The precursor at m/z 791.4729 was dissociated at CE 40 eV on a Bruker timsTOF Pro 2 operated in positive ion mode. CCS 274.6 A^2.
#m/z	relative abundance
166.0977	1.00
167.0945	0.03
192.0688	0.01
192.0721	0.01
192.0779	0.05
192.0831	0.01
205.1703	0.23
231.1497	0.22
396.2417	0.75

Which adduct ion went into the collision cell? [2M+H]+. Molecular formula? C22H29N5O2. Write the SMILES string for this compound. CN(C)C(=O)c1cc(NC(=O)NCC2CCCN(Cc3ccccc3)C2)ccn1.
